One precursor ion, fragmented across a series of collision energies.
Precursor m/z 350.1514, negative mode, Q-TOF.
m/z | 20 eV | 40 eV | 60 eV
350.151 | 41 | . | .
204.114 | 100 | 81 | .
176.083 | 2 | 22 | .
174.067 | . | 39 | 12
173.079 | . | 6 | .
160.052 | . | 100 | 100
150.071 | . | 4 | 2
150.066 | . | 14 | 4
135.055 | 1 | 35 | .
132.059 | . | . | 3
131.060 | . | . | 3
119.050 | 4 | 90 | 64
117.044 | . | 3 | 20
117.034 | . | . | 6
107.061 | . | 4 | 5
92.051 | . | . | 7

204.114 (C11H14N3O-) dominates at low energy and 160.052 (C8H6N3O-) at high energy.
Ion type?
[M-H]-
Formula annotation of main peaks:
204.114 C11H14N3O-; 174.067 C9H8N3O-; 160.052 C8H6N3O-; 119.050 C8H7O-; 117.044 C7H5N2-
From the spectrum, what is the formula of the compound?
C20H21N3O3
SMILES:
N1(c2ccc(C(N)=O)cc2NC(=O)C2Cc3ccccc3O2)CCCC1
